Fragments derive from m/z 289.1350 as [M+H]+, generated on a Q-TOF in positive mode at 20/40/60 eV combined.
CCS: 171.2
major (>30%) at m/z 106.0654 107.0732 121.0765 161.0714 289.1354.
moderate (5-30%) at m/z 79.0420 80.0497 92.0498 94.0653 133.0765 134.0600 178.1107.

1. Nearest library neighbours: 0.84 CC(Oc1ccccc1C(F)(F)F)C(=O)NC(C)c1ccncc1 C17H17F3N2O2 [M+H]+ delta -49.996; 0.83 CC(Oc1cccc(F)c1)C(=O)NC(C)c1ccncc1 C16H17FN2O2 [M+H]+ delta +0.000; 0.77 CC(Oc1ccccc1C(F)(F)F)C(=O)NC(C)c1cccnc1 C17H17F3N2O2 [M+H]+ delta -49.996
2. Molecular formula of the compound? C16H17FN2O2
3. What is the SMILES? n1ccc(C(C)NC(=O)C(C)Oc2ccccc2F)cc1
